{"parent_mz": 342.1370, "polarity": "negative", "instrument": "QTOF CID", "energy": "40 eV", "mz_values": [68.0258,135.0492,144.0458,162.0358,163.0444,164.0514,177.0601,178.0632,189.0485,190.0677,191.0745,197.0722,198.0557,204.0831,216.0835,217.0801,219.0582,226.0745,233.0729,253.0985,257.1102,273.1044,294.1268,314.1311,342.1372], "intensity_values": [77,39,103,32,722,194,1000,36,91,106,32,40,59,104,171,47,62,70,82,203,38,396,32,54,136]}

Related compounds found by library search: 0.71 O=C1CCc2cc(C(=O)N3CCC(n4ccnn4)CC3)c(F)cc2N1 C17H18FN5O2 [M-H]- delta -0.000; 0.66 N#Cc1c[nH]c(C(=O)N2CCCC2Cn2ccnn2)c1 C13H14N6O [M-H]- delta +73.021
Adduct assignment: [M-H]-
State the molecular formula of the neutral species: C17H18FN5O2
Assign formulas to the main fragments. 273.1044 C15H14FN2O2-, 253.0985 C15H13N2O2-, 216.0835 C13H11FNO-, 204.0831 C12H11FNO-, 190.0677 C11H9FNO-
What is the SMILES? O=C1CCc2cc(C(=O)N3CCCC3Cn3ccnn3)c(F)cc2N1
